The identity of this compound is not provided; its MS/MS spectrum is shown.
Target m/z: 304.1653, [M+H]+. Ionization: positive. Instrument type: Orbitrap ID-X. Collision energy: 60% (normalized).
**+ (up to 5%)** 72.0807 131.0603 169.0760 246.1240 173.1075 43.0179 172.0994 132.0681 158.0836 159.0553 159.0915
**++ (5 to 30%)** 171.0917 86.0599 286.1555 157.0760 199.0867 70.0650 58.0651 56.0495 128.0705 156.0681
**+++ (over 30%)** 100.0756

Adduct [M+H]+ -> M = 304.1653 - 1.0073 = 303.1580 Da
Neutral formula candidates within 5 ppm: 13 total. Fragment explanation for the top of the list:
C16H21N3O3 -0.9 ppm, 100%
C10H22N7O2P +2.5 ppm, 88%
C9H18FN9O2 +4.2 ppm, 93%
For C16H21N3O3, m/z 286.1555 corresponds to C16H20N3O2+; C9H18FN9O2 offers no such fragment.
C16H21N3O3 is favoured by the fragmentation data (-0.9 ppm; RDBE 8).
Taking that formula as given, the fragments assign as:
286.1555 C16H20N3O2+, loss of water (H2O)
199.0867 C12H11N2O+, loss of C4H11NO2
171.0917 C11H11N2+, loss of C5H11NO3
157.0760 C10H9N2+, loss of C6H13NO3
100.0756 C5H10NO+, loss of C11H12N2O2; methylene-morpholinium
86.0599 C4H8NO+, loss of C12H14N2O2
70.0650 C4H8N+, loss of C12H14N2O3
Compound: 2-[2-(1-hydroxypropyl)-1H-benzimidazol-1-yl]-1-(morpholin-4-yl)ethanone. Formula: C16H21N3O3. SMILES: CCC(O)c1nc2ccccc2n1CC(=O)N1CCOCC1.
